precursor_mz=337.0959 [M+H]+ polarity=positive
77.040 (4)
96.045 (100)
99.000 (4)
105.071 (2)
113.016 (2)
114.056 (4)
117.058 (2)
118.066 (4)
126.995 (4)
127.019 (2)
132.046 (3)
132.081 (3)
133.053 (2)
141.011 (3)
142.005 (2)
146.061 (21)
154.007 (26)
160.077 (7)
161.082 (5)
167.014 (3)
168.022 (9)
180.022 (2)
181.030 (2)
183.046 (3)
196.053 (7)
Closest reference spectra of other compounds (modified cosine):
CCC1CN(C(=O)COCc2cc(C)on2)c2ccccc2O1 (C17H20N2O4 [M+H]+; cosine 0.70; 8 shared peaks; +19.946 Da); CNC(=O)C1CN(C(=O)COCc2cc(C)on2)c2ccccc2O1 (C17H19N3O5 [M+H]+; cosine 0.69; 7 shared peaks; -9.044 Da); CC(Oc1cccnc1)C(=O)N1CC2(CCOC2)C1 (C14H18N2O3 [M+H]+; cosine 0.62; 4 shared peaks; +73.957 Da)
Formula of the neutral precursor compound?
C16H17ClN2O4
To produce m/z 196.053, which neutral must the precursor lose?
C6H7NO3
Substructures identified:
amide; benzene ring; aryl chloride
Tentative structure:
Cc1cc(COCC(=O)N2CC(C)Oc3ccc(Cl)cc32)no1
MS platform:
Bruker timsTOF Pro 2
Which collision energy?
60 eV
Collision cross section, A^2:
177.4
